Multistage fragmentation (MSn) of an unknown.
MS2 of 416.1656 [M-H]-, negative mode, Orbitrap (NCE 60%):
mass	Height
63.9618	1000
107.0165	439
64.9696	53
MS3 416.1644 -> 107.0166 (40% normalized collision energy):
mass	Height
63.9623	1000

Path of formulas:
C21H26N3O4S- -(C18H19N3O2)-> C3H7O2S-
- Provide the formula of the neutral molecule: C21H27N3O4S
- Structure, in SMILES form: CCCS(=O)(=O)N1CCCc2cc(NC(=O)Nc3ccccc3OCC)ccc21
